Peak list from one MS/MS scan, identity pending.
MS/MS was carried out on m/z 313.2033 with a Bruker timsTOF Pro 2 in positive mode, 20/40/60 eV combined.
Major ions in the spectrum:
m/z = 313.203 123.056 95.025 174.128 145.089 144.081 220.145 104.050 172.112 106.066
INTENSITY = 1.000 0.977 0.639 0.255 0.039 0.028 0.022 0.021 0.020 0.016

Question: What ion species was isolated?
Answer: [M+H]+
Question: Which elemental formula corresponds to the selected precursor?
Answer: C18H25N4O+
Question: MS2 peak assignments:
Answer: 174.128 C12H16N+; 145.089 C10H11N+; 123.056 C6H7N2O+; 95.025 C4H3N2O+
Question: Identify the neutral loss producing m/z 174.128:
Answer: C6H9N3O
Question: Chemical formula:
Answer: C18H24N4O
Question: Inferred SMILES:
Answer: CCn1cc(C(=O)NCC2CCN(c3ccccc3)CC2)cn1
